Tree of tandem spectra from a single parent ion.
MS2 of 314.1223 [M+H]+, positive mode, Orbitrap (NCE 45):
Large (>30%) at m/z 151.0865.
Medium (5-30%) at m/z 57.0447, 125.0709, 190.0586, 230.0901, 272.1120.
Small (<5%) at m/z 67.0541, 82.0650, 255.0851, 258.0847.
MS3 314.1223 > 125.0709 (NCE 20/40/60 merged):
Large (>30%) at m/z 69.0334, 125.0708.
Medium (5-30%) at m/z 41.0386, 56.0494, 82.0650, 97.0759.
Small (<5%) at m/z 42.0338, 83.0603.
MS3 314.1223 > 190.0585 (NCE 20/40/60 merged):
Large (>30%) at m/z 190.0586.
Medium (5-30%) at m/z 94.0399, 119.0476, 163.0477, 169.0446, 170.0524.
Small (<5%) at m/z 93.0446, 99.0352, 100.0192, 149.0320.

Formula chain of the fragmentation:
C13H15F3N5O+ -(C7H6F3N3)-> C6H9N2O+
C13H15F3N5O+ -(C6H8N2O)-> C7H7F3N3+
{"formula": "C13H14F3N5O", "smiles": "Cc1nnc(C2CCCN(c3nccc(C(F)(F)F)n3)C2)o1", "name": "2-[3-(5-methyl-1,3,4-oxadiazol-2-yl)piperidin-1-yl]-4-(trifluoromethyl)pyrimidine"}
